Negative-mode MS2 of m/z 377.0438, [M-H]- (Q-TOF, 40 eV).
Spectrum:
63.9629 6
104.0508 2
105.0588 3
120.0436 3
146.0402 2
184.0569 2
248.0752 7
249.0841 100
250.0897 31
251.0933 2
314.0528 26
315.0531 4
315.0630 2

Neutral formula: C17H15FN2O3S2. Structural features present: aniline nitrogen; sulfonamide; benzene ring; pyridine; aryl fluoride. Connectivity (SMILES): S(=O)(=O)(Nc1cccc(CS(C)=O)c1)c1ccc(F)c2ncccc12. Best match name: 8-fluoro-N-[3-(methanesulfinylmethyl)phenyl]quinoline-5-sulfonamide.
